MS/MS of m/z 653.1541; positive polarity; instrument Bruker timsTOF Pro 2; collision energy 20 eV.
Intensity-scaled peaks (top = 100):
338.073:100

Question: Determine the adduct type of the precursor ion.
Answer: [2M+Na]+
Question: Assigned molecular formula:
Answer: C13H12F3N3O3
